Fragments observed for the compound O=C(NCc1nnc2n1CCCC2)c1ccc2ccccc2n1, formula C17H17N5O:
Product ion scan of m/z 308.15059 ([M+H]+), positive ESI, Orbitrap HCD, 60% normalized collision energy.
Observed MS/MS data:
+++ >30%	136.08685 [C7H10N3+], 146.05998
++ 5-30%	179.09294 [C8H11N4O+], 130.06509 [C9H8N+], 124.08689 [C6H10N3+], 82.06501, 128.04941 [C9H6N+], 174.05519
+ <5%	55.05422 [C4H7+], 185.07114 [C11H9N2O+], 55.02906, 93.05718
